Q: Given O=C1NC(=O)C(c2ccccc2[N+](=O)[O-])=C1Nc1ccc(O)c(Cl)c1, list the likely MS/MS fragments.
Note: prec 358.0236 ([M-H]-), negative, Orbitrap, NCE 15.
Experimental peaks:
41.9983 (30), 118.0298 (18), 151.9908 (41), 167.9857 (17), 182.9964 (13), 271.0271 (87), 272.0112 (65), 296.0222 (16), 297.0302 (65), 311.0218 (14), 314.0327 (31), 358.0220 (100)
